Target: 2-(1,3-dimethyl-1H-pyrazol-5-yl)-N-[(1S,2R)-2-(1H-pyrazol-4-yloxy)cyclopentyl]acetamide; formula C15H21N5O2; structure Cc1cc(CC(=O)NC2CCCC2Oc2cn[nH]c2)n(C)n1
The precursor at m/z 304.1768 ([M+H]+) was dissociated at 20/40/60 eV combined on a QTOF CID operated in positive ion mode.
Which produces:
mz|Abund|assignment
84.082|22|C5H10N+
109.077|65|C6H9N2+
137.072|23|C7H9N2O+
154.098|4|C7H12N3O+
168.114|2|C8H14N3O+
220.145|9|C12H18N3O+
304.178|100|C15H22N5O2+
